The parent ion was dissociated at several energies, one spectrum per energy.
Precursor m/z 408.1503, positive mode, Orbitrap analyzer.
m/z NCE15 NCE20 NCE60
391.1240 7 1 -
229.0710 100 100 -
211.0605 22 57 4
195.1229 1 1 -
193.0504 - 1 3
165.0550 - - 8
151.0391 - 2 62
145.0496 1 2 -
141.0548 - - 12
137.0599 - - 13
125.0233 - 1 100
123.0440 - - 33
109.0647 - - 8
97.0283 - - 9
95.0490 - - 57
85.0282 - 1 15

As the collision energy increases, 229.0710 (C10H13O6+) gives way to 125.0233 (C6H5O3+) as the dominant ion.
1. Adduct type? [M+NH4]+
2. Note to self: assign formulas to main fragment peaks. 229.0710 C10H13O6+, 211.0605 C10H11O5+, 151.0391 C8H7O3+, 141.0548 C7H9O3+, 137.0599 C8H9O2+, 125.0233 C6H5O3+, 123.0440 C7H7O2+, 95.0490 C6H7O+
3. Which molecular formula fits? C16H22O11
4. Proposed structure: OC1C(O)C(CO)OC(OC2OC=C(C(=O)O)C3CC(=O)OC(C)C23)C1O
